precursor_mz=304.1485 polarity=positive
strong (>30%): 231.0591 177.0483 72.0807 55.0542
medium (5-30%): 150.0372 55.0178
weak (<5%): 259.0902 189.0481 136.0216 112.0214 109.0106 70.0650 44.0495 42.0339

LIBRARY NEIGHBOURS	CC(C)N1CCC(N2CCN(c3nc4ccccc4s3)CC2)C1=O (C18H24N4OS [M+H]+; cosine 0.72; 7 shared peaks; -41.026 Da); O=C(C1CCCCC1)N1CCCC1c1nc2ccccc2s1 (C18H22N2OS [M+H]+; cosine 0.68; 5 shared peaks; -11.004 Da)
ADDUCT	[M+H]+
FORMULA	C16H21N3OS
PRECURSOR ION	C16H22N3OS+
SMILES	CN(C)CCN(C(=O)C1CCC1)c1nc2ccccc2s1
INSTRUMENT	Orbitrap ID-X
COLLISION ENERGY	NCE 60%
